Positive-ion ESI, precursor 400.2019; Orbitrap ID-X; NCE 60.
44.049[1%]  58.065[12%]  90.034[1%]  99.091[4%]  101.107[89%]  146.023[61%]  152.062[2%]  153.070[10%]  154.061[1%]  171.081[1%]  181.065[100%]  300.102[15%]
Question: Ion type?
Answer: [M+H]+
Question: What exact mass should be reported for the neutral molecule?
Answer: 399.1947
Question: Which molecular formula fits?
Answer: C25H25N3O2
Question: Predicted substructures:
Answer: amide; tertiary amine; benzene ring; piperazine
Question: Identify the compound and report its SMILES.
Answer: CN1CCN(C(=O)c2ccccc2NC(=O)c2ccc(-c3ccccc3)cc2)CC1
